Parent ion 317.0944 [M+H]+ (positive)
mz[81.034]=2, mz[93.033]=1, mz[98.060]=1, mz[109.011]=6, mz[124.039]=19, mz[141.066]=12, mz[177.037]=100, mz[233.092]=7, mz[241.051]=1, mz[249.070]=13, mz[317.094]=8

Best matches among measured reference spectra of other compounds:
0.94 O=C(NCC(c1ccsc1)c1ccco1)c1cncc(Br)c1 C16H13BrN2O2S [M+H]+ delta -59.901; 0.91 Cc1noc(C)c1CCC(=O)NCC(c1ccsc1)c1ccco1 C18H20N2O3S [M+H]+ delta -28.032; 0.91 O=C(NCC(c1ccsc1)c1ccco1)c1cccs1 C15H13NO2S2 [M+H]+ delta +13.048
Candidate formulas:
C13H14F2N2O5 (+0.1 ppm), C15H18ClFO4 (-2.0 ppm), C16H19ClF2S (+2.3 ppm), C14H18F2N2S2 (-2.6 ppm), C16H16N2O3S (-3.3 ppm); 32 CHNOPSFCl formulas within 5 ppm
Molecular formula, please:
C16H16N2O3S
Molecular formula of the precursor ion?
C16H17N2O3S+
Label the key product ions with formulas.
249.070 C12H13N2O2S+; 177.037 C10H9OS+; 124.039 C6H6NO2+
What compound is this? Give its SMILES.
Cc1noc(C)c1C(=O)NCC(c1ccco1)c1cccs1
MS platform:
Orbitrap ID-X
Collision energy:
15% (normalized)
